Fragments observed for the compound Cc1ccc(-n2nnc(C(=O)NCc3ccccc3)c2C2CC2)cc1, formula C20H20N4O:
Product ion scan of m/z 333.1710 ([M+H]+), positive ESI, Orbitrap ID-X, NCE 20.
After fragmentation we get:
91.054 ... 100, 333.171 ... 29, 172.112 ... 15, 198.091 ... 13, 158.060 ... 13, 159.091 ... 12, 170.096 ... 10, 277.134 ... 6, 158.096 ... 6, 200.107 ... 5, 199.086 ... 4, 305.165 ... 3, 131.085 ... 3, 171.104 ... 3, 202.097 ... 3
